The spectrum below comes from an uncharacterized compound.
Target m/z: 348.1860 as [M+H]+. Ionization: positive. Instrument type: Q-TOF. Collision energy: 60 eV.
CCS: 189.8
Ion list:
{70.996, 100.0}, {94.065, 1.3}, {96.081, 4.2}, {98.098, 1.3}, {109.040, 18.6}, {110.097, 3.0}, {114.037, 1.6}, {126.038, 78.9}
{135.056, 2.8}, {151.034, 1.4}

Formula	C17H25N5OS
Name	N-({1-[(2-ethyl-1,3-thiazol-4-yl)methyl]piperidin-4-yl}methyl)-1-methyl-1H-pyrazole-5-carboxamide
Smiles	CCc1nc(CN2CCC(CNC(=O)c3ccnn3C)CC2)cs1
